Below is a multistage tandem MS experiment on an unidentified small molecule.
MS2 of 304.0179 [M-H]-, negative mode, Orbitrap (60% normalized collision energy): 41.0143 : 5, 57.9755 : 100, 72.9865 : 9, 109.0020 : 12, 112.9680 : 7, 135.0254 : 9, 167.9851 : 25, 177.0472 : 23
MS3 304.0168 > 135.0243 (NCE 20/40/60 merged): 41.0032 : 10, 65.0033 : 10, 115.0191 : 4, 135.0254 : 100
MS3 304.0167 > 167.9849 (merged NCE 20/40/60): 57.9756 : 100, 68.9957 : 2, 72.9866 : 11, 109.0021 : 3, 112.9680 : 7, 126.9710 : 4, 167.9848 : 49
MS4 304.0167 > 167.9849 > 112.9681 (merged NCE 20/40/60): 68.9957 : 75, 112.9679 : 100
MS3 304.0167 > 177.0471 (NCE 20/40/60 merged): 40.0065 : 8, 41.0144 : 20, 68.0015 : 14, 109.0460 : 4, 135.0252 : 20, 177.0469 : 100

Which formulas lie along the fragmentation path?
C11H6F4N3OS- -(C8H5FO)-> C3HF3N3S- -(CHN3)-> C2F3S-
Give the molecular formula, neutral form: C11H7F4N3OS. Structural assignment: O=C(Cc1ccc(F)cc1)Nc1nnc(C(F)(F)F)s1.
